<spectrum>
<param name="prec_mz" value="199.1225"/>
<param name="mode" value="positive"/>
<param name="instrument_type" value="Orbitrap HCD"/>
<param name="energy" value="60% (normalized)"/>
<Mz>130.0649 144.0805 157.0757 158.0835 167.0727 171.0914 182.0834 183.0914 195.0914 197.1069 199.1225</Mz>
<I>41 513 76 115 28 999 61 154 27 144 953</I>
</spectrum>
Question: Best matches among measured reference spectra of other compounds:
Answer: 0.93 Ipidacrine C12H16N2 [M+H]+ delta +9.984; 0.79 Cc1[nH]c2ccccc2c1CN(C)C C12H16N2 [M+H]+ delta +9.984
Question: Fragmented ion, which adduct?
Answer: [M+H]+
Question: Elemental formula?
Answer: C13H14N2
Question: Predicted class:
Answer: Organoheterocyclic compounds > Quinolines and derivatives > Benzoquinolines
Question: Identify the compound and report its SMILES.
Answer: Nc1c2c(nc3ccccc13)CCCC2
Question: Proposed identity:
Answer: Tacrine
